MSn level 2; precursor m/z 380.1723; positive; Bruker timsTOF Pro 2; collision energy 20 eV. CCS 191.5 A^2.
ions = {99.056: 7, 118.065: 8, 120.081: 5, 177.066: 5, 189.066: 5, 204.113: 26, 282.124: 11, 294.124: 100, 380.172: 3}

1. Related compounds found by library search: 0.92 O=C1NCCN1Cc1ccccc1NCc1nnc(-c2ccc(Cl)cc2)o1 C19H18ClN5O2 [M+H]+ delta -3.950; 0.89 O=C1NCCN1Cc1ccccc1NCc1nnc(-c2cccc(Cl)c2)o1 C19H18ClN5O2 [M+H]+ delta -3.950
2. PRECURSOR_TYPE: [M+H]+
3. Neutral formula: C20H21N5O3
4. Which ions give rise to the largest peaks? 294.124 C17H16N3O2+; 282.124 C16H16N3O2+; 204.113 C11H14N3O+; 189.066 C10H9N2O2+; 177.066 C9H9N2O2+; 120.081 C8H10N+; 118.065 C8H8N+; 99.056 C4H7N2O+
5. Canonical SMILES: n1nc(CNc2ccccc2CN2CCNC2=O)oc1-c1ccccc1OC
